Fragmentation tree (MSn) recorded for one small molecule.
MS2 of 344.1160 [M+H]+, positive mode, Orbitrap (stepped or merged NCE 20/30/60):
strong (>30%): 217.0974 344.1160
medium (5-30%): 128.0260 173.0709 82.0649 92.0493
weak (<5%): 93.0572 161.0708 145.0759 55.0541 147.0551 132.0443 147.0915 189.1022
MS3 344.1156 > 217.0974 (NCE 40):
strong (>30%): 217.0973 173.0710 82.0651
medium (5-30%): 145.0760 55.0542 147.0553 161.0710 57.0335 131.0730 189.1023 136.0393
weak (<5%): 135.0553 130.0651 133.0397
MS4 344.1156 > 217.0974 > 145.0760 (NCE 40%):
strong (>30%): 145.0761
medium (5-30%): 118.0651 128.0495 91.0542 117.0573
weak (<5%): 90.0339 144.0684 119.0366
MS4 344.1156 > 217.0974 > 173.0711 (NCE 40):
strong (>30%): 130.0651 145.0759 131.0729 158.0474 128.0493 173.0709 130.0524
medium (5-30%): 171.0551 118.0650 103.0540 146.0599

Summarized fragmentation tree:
C18H19ClN3O2+ -(C6H6ClN)-> C12H13N2O2+ -(C3H4O2)-> C9H9N2+
C18H19ClN3O2+ -(C6H6ClN)-> C12H13N2O2+ -(C2H4O)-> C10H9N2O+
1. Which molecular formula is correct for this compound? C18H18ClN3O2
2. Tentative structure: O=C(Nc1cccc(N2CCCCC2=O)c1)Nc1ccccc1Cl
